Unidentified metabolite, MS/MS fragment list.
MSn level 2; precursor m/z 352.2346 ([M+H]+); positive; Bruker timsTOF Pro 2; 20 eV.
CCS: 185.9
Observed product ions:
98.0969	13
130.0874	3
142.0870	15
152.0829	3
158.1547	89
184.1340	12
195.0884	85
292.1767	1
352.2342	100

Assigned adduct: [M+H]+. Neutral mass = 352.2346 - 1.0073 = 351.2273 Da.
Accurate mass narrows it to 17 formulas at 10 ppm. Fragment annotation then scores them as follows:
C17H29N5O3 +0.8 ppm, 100%
C14H30FN5O4 -2.4 ppm, 99%
C12H30ClN9O +3.2 ppm, 92%
C15H34N3O4P -3.9 ppm, 100%
Equal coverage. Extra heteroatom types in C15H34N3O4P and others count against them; C17H29N5O3 stands (+0.8 ppm, RDBE 6).
Observed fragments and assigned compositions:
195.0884 C8H11N4O2+, loss of C9H19NO
184.1340 C10H18NO2+, loss of C7H12N4O
158.1547 C9H20NO+, loss of C8H10N4O2
152.0829 C7H10N3O+, loss of C10H20N2O2
142.0870 C7H12NO2+, loss of C10H18N4O
98.0969 C6H12N+, loss of C11H18N4O3
Product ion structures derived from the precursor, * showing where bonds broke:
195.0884 *C(=O)NCc1nnc(C2CCCO2)[nH]1
184.1340 *C(=O)N1CCCC(OCCC)CC1
158.1547 *N1CCCC(OCCC)CC1
152.0829 *Cc1nnc(C2CCCO2)[nH]1
Pretty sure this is CCCOC1CCCN(C(=O)NCc2nnc(C3CCCO3)[nH]2)CC1 - formula checks out as C17H29N5O3.
